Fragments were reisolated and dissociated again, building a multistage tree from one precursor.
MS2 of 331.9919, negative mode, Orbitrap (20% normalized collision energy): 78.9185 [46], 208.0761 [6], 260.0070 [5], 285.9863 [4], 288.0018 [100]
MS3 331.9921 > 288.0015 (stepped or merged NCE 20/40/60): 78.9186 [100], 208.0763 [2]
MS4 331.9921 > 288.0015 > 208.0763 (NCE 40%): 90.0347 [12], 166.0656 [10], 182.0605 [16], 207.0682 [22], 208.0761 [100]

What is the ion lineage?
C15H11BrNO3- -(CO2)-> C14H11BrNO- -(BrH)-> C14H10NO-
Q: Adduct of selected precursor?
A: [M-H]-
Q: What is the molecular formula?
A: C15H12BrNO3
Q: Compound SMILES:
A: Nc1c(CC(=O)O)cccc1C(=O)c1ccc(Br)cc1
Q: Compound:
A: Bromfenac
